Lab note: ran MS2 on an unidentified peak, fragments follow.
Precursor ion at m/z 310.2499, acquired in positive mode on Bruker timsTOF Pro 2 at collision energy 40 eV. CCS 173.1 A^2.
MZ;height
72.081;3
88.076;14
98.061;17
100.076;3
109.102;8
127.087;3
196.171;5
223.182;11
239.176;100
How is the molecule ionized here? [M+H]+. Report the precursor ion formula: C17H32N3O2+. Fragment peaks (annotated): 239.176 C13H23N2O2+, 223.182 C13H23N2O+, 109.102 C8H13+, 98.061 C5H8NO+, 88.076 C4H10NO+. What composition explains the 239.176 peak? C13H23N2O2+. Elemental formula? C17H31N3O2. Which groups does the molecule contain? tertiary amine, urea, morpholine. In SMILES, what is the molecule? CN(C(=O)NCC1(CN2CCOCC2)CCCCC1)C1CC1. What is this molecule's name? 3-cyclopropyl-3-methyl-1-({1-[(morpholin-4-yl)methyl]cyclohexyl}methyl)urea.
